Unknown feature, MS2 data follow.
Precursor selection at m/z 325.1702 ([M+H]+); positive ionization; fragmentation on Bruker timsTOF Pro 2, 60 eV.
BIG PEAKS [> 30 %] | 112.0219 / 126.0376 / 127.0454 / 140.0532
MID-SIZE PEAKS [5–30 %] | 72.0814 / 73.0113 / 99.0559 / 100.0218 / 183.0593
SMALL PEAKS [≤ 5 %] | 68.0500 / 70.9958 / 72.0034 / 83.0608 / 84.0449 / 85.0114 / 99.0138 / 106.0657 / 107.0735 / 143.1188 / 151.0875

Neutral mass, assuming [M+H]+: 325.1702 - 1.0073 = 324.1629 Da.
Within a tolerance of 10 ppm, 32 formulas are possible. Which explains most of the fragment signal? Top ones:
C12H25FN4O3S -0.7 ppm, 85%
C13H29N2O3PS -2.2 ppm, 85%
C15H24N4O2S +2.9 ppm, 88%
C10H25ClN8S +5.5 ppm, 82%
Candidate C15H24N4O2S preferred (+2.9 ppm, RDBE 6); candidates such as C12H25FN4O3S achieve the same coverage only with more heteroatom kinds.
Main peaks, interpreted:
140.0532 C7H10NS+, loss of C8H15N3O2
127.0454 C6H9NS+, loss of C9H16N3O2
126.0376 C6H8NS+, loss of C9H17N3O2
112.0219 C5H6NS+, loss of C10H19N3O2
99.0559 C4H7N2O+, loss of C11H18N2OS
This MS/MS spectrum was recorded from O=C1C(NC(=O)NCC(C)c2nc(C)cs2)CCN1C(C)C, which has the formula C15H24N4O2S.
